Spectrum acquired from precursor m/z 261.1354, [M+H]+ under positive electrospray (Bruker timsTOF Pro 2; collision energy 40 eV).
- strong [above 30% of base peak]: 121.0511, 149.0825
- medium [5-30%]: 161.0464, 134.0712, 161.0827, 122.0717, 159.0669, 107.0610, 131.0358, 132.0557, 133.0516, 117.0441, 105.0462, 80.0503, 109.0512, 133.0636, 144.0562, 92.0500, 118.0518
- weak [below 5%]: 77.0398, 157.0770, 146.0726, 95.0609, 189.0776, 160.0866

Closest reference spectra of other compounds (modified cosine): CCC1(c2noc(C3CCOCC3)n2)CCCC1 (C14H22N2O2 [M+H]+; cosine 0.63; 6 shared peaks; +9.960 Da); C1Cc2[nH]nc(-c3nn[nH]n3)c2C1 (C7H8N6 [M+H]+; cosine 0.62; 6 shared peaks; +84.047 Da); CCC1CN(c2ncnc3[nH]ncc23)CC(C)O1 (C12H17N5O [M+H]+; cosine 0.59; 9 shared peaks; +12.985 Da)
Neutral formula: C13H16N4O2
Peak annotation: 161.0827 C8H9N4+; 161.0464 C7H5N4O+; 159.0669 C8H7N4+; 149.0825 C7H9N4+; 134.0712 C7H8N3+; 122.0717 C6H8N3+; 121.0511 C5H5N4+; 107.0610 C6H7N2+
Inferred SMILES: N#Cc1c(C2CC2)n[nH]c1NC(=O)COCC1CC1
